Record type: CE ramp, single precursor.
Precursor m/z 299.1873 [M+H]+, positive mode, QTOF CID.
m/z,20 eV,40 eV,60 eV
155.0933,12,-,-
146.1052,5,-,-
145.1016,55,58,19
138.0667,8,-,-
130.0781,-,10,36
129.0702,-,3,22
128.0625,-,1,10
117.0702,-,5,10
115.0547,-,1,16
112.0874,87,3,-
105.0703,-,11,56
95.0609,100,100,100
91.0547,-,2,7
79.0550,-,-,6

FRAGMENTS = 155.0933 C6H11N4O+, 145.1016 C11H13+, 130.0781 C10H10+, 129.0702 C10H9+, 128.0625 C10H8+, 117.0702 C9H9+, 115.0547 C9H7+, 112.0874 C5H10N3+
FORMULA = C17H22N4O
SMILES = Cc1ccc2c(c1)C(NC(=O)NCc1cn(C)cn1)C(C)C2
